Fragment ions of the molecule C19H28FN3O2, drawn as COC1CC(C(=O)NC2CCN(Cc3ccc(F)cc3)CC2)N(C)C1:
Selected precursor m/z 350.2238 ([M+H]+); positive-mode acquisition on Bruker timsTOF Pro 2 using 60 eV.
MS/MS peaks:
major (over 30%): m/z 82.065 / 109.045
moderate (5 to 30%): m/z 67.042 / 83.029 / 114.091
minor (up to 5%): m/z 80.050
CCS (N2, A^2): 180.9
